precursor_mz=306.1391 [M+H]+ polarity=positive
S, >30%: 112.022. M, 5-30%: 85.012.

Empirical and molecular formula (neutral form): C14H19N5OS. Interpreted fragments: 112.022 C5H6NS+. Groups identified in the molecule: amide; tertiary amine; pyrrolidine; pyrazole; thiazole. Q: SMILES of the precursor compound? CC(=O)Nc1ccn(C2CCN(Cc3scnc3C)C2)n1. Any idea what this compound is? N-(1-{1-[(4-methyl-1,3-thiazol-5-yl)methyl]pyrrolidin-3-yl}-1H-pyrazol-3-yl)acetamide. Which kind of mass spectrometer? Bruker timsTOF Pro 2. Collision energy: 40 eV. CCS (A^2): 167.9.
